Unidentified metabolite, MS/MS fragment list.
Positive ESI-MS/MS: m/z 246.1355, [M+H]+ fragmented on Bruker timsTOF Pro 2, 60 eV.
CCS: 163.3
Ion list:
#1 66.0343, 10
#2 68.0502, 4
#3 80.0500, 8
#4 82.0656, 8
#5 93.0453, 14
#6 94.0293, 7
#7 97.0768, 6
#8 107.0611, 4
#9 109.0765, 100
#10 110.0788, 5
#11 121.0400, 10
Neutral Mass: 245.1277
Precursor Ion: C12H16N5O+
Fragments: 121.0400 C6H5N2O+; 109.0765 C6H9N2+; 93.0453 C5H5N2+; 80.0500 C5H6N+; 66.0343 C4H4N+
Formula: C12H15N5O
Rdbe: 8
Groups: amide; pyrazole; pyrimidine
Smiles: c1nn(C)c(C)c1CNC(=O)c1cncnc1C
